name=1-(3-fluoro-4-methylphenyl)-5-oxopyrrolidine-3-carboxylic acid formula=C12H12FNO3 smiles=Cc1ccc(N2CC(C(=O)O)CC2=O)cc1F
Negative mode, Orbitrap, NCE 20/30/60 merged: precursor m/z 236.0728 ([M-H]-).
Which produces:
41.9981 3
44.9978 2
55.0184 5
67.0184 10
99.0082 96
104.0500 2
124.0563 22
150.0354 3
192.0823 100
206.0615 13
236.0720 56
